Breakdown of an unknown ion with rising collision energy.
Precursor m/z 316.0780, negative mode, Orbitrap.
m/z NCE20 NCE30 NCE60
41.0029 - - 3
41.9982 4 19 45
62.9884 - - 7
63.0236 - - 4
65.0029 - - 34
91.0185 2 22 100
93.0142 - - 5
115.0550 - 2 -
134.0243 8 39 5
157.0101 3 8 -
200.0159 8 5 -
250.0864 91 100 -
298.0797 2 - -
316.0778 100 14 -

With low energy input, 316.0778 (C17H12F2NO3-) is the prominent product ion; with high energy input, 91.0185 (C6H3O-) is.
Which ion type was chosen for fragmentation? [M-H]-. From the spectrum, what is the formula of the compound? C17H13F2NO3. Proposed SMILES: O=C(NC1Cc2ccccc2C1)c1ccc2c(c1)OC(F)(F)O2.
